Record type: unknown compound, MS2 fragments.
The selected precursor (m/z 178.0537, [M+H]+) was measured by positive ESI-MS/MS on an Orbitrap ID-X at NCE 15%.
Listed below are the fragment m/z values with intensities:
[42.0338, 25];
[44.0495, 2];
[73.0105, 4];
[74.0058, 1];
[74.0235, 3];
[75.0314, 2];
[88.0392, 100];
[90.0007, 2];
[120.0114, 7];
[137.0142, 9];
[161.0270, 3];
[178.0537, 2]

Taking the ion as [M+H]+, the neutral mass is 178.0537 - 1.0073 = 177.0464 Da.
Within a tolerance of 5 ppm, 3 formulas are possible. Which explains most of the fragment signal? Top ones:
C4H5F2N5O +1.2 ppm, 30%
C6H11NO3S +2.6 ppm, 100%
C6H9ClFN3 -2.7 ppm, 20%
m/z 88.0392 -> C3H6NO2+ (from C6H11NO3S); no match within C4H5F2N5O.
Taking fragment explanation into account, C6H11NO3S ranks highest (+2.6 ppm; RDBE 2).
Identify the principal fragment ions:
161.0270 C6H9O3S+, loss of ammonia (H3N)
137.0142 C3H7NO3S+, loss of C3H5
120.0114 C3H6NO2S+, loss of C3H6O
88.0392 C3H6NO2+, loss of C3H6OS
73.0105 C3H5S+, loss of C3H7NO3
42.0338 C2H4N+, loss of C4H8O3S
Biosynthetic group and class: Amino acids and Peptides; Small peptides; Aminoacids
What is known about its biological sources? Allium sativum, Allium ursinum, Allium cepa, Allium victorialis and others
What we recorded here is Alliin, with formula C6H11NO3S and SMILES C=CC[S+]([O-])CC(N)C(=O)O.
